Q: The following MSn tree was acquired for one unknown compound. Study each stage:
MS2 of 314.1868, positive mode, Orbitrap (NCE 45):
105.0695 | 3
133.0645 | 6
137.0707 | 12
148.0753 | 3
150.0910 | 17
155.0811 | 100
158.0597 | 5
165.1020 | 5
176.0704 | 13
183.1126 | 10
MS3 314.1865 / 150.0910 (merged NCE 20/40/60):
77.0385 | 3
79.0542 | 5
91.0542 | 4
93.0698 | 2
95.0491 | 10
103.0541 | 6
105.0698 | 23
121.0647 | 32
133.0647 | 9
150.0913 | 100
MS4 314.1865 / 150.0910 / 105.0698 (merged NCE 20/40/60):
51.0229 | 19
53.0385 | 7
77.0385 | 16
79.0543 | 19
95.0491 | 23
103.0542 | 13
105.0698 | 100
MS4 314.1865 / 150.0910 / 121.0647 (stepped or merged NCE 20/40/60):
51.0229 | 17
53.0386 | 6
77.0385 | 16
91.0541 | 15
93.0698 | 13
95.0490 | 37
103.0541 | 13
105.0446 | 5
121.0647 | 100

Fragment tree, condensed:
C18H24N3O2+, minus C9H12N2O gives C9H12NO+, minus CH3NO gives C8H9+
C18H24N3O2+, minus C9H12N2O gives C9H12NO+, minus CH3N gives C8H9O+
Adduct: [M+H]+
Formula: C18H23N3O2
Smiles: CCn1nc(C(C)C)cc1C(=O)N1CCc2ccc(O)cc2C1
